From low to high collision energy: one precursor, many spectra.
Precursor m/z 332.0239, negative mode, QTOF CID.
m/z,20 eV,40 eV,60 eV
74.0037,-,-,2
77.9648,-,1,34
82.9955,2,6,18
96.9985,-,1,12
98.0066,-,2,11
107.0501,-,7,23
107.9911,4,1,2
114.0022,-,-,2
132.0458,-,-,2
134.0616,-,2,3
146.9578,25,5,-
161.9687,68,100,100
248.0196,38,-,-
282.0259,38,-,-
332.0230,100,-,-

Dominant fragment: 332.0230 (C13H12F2NO3S2-) at low energy, 161.9687 (C4H4NO2S2-) at high energy.
1. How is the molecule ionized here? [M-H]-
2. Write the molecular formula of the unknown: C13H13F2NO3S2
3. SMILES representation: Cc1ccc(OC(F)F)c(CNS(=O)(=O)c2ccsc2)c1
4. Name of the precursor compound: N-{[2-(difluoromethoxy)-5-methylphenyl]methyl}thiophene-3-sulfonamide
